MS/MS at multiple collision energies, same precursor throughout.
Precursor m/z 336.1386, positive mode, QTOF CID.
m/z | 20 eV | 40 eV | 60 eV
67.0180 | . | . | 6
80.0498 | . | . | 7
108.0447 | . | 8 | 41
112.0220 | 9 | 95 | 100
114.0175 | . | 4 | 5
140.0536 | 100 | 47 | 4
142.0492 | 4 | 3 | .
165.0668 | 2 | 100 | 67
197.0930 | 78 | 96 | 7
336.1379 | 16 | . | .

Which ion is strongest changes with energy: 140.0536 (C7H10NS+) at the low end, 112.0220 (C5H6NS+) at the high end.
Q: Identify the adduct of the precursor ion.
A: [M+H]+
Q: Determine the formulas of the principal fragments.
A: 197.0930 C9H13N2O3+; 165.0668 C8H9N2O2+; 140.0536 C7H10NS+; 112.0220 C5H6NS+; 108.0447 C6H6NO+
Q: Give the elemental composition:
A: C16H21N3O3S
Q: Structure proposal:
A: N1(C)C(=O)N(C)C(c2cnc(C3CCC3)s2)C(C(=O)OC)=C1C
